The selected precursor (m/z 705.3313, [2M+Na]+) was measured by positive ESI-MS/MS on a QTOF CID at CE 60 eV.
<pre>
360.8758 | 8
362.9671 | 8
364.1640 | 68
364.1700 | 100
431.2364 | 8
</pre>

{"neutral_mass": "341.1715", "formula": "C17H22F3N3O", "rdbe": "7"}
